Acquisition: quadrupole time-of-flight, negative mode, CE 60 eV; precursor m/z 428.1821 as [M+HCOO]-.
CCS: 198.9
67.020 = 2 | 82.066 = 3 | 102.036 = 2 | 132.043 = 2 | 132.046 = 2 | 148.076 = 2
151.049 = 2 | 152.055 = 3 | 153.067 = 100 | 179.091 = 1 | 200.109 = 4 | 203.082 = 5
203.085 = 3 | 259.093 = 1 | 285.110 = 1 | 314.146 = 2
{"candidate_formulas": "C21H25N3O4 (-1.6 ppm), C16H25F4N3O3 (+1.8 ppm), C22H23F2N3O (+7.8 ppm), C12H21F4N9O (+8.8 ppm); 68 CHNOPSFCl formulas within 10 ppm", "formula": "C21H25N3O4", "fragments": "203.082 C11H11N2O2-, 200.109 C13H14NO-, 153.067 C7H9N2O2-", "smiles": "C(C)NC(=O)c1cccc(CNC(=O)C2CCCCN2C(=O)c2ccco2)c1", "name": "N-{[3-(ethylcarbamoyl)phenyl]methyl}-1-(furan-2-carbonyl)piperidine-2-carboxamide"}
